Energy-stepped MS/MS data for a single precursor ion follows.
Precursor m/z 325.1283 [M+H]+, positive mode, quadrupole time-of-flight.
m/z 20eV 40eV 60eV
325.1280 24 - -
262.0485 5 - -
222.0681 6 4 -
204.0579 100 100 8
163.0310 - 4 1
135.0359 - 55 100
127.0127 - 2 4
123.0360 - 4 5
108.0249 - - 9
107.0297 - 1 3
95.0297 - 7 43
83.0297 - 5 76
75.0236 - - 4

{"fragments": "204.0579 C10H7FN3O+; 95.0297 C6H4F+; 83.0297 C5H4F+", "formula": "C15H15F3N4O", "name": "N-cyclopropyl-N-(2,2-difluoroethyl)-1-(4-fluorophenyl)-5-methyl-1H-1,2,4-triazole-3-carboxamide", "smiles": "Cc1nc(C(=O)N(CC(F)F)C2CC2)nn1-c1ccc(F)cc1"}
